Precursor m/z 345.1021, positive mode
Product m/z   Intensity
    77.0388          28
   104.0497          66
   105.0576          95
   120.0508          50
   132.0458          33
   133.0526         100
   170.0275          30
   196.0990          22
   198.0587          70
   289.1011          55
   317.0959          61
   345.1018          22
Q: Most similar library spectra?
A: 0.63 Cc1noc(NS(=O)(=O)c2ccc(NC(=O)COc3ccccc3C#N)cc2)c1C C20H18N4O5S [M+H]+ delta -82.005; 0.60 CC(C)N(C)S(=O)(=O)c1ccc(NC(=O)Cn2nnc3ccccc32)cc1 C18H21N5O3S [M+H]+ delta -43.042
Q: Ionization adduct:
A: [M+H]+
Q: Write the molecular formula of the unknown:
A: C16H16N4O3S
Q: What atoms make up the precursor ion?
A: C16H17N4O3S+
Q: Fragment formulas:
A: 198.0587 C9H12NO2S+; 170.0275 C7H8NO2S+; 132.0458 C8H6NO+; 105.0576 C7H7N+; 104.0497 C7H6N+
Q: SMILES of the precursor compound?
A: CCS(=O)(=O)c1ccc(NC(=O)Cn2nnc3ccccc32)cc1
Q: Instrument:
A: Bruker timsTOF Pro 2
Q: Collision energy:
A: 20/40/60 eV combined
Q: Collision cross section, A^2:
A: 169.1
